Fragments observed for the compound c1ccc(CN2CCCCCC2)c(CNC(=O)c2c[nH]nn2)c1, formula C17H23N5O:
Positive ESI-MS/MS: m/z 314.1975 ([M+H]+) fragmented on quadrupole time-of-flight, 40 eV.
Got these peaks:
S (> 30 %):
120.0813 [C8H10N+] 96.0196 [C3H2N3O+] 118.0656 [C8H8N+] 215.0934 [C11H11N4O+]
M (5–30 %):
105.0703 [C8H9+] 146.0604 [C9H8NO+] 98.0969 [C6H12N+] 93.0702 [C7H9+]
Collision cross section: 174.3
